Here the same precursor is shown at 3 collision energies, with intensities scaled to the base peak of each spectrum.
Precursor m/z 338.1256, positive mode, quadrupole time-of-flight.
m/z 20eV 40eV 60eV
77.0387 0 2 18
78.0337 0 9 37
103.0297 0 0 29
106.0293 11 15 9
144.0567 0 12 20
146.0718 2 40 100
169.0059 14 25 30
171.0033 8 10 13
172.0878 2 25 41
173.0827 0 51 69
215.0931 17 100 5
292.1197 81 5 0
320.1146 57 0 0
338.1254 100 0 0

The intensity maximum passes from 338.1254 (C17H16N5O3+) at low energy to 146.0718 (C8H8N3+) at high energy.
{"adduct": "[M+H]+", "fragments": "320.1146 C17H14N5O2+; 292.1197 C16H14N5O+; 215.0931 C11H11N4O+; 173.0827 C9H9N4+; 172.0878 C10H10N3+; 146.0718 C8H8N3+; 144.0567 C8H6N3+; 106.0293 C6H4NO+", "formula": "C17H15N5O3", "smiles": "O=C(O)c1ccc(C(=O)N2CCN(c3ncccc3C#N)CC2)cn1"}
